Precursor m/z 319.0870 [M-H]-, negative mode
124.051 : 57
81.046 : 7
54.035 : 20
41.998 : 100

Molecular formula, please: C14H16N4O3S. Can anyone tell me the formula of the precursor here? C14H15N4O3S-. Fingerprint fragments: 41.998 = cyanate. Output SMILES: COc1ccc(OC)c(NC(=S)NC(=O)c2ccnn2C)c1. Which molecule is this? N-(2,5-dimethoxyphenyl)-N'-[(1-methyl-1H-pyrazol-5-yl)carbonyl]thiourea. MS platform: Orbitrap ID-X, MSn scans merged into one pseudo-MS2. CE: stepped or merged NCE 15/20/40/60.
